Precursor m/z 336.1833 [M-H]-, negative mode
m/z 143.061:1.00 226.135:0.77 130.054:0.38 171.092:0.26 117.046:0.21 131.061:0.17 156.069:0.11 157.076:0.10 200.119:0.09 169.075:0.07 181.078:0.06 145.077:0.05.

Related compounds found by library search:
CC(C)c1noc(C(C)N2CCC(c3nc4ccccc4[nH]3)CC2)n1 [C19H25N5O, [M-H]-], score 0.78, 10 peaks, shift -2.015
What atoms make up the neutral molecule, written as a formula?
C19H23N5O
RDBE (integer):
11
Q: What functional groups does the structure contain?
tertiary amine; benzene ring; piperidine; imidazole
Structure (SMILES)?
CC(c1nc(C2CC2)no1)N1CCCC(c2nc3ccccc3[nH]2)C1
MS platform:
Bruker timsTOF Pro 2
Collision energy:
60 eV
CCS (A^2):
192.4
